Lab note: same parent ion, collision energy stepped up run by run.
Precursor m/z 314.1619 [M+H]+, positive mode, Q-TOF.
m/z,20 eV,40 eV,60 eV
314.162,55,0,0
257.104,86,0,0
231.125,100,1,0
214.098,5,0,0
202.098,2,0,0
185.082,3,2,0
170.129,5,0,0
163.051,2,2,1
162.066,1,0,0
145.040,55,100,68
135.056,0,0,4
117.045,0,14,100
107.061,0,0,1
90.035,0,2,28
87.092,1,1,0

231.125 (C12H15N4O+) rules the low-energy spectrum, and 117.045 (C7H5N2+) rules the high-energy one.
Question: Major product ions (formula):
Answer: 257.104 C13H13N4O2+, 231.125 C12H15N4O+, 145.040 C8H5N2O+, 117.045 C7H5N2+
Question: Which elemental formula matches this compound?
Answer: C16H19N5O2
Question: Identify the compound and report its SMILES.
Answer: O=C(NC1CC1)NC1CCN(C(=O)c2cccc3[nH]cnc23)C1
Question: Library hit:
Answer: 1-[1-(1H-1,3-benzodiazole-4-carbonyl)pyrrolidin-3-yl]-3-cyclopropylurea
